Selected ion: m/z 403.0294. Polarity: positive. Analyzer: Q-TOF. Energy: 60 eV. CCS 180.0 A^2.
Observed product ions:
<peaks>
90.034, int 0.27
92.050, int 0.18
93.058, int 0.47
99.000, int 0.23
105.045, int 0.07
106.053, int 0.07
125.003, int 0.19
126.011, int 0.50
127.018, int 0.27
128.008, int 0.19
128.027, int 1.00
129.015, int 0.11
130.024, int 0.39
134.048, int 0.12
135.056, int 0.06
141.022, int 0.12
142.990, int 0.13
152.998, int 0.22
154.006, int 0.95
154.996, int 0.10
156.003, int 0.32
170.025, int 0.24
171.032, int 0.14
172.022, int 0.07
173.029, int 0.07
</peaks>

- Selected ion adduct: [M+H]+
- Neutral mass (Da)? 402.0208
- Identify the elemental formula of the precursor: C16H17Cl2N2O4S+
- Base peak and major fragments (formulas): 154.006 C7H5ClNO+; 128.027 C6H7ClN+; 126.011 C6H5ClN+
- Fragment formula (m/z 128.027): C6H7ClN+
- The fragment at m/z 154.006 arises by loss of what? C9H12ClNO3S
- State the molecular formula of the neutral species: C16H16Cl2N2O4S
- Unsaturation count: 9
- Present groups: amide; phenol; aniline nitrogen; sulfonamide; benzene ring; aryl chloride
- What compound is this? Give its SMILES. Clc1ccc(C(=O)NC(C)C)cc1NS(=O)(=O)c1cccc(Cl)c1O
